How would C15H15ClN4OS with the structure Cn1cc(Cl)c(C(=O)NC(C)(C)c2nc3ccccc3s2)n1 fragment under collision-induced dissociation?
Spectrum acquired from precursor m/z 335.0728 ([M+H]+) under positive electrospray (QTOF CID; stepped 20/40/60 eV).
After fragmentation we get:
M/Z, Int., label
176.054, 1.00, C10H10NS+
143.001, 0.14, C5H4ClN2O+
136.022, 0.11, C7H6NS+
109.011, 0.10, 
160.027, 0.07, C5H7ClN3O+
148.022, 0.05, 
335.074, 0.03, C15H16ClN4OS+
